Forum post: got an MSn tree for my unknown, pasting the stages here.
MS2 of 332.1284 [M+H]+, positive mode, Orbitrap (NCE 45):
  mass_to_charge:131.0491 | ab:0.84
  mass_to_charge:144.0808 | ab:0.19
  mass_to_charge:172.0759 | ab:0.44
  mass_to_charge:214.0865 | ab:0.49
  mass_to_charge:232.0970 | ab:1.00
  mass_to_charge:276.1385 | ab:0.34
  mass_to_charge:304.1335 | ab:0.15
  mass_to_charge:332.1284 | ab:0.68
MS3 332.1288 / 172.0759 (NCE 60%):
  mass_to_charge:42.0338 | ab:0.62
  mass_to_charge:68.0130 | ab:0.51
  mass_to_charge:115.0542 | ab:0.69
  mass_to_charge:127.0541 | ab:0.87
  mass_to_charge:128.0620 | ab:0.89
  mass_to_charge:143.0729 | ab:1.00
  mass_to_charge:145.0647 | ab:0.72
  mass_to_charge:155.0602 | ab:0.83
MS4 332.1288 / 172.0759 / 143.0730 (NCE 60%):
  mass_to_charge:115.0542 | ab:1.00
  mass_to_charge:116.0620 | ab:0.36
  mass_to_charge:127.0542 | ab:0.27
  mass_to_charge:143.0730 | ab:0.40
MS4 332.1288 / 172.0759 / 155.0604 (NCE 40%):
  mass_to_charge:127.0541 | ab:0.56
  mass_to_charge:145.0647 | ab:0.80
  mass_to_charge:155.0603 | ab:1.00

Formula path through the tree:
C21H18NO3+, minus C10H8O2 gives C11H10NO+, minus CHO gives C10H9N+
- Molecular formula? C21H17NO3
- Elucidated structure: C1C(=O)c2c([nH]c(=O)c(-c3ccccc3)c2O)CC1c1ccccc1
